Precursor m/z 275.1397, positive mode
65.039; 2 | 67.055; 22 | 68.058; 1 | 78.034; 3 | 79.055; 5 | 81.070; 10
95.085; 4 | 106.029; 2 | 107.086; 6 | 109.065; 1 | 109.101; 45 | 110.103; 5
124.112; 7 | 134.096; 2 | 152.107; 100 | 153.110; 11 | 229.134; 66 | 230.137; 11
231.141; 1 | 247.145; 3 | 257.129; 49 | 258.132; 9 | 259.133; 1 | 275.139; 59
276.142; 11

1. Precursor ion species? [M+H]+
2. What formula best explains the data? C15H18N2O3
3. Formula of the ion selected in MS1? C15H19N2O3+
4. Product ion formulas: 257.129 C15H17N2O2+; 229.134 C14H17N2O+; 152.107 C9H14NO+
5. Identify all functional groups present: carboxylic acid, amide, pyridine, pyrrolidine
6. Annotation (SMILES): O=C(O)c1ccc(C(=O)N2CCC3(CCCC3)C2)cn1
7. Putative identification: 5-{2-azaspiro[4.4]nonane-2-carbonyl}pyridine-2-carboxylic acid
8. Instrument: Bruker timsTOF Pro 2
9. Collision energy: 20/40/60 eV combined
10. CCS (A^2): 170.8
